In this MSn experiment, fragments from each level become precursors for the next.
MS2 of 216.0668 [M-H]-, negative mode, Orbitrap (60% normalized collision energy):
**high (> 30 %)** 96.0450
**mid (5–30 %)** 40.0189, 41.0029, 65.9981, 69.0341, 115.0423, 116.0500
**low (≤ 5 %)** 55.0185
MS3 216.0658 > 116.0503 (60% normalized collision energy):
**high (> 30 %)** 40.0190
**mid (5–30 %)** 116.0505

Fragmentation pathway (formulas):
C12H10NO3- -(C4H4O3)-> C8H6N-
{"formula": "C12H11NO3", "smiles": "CCc1onc(-c2ccccc2)c1C(=O)O"}
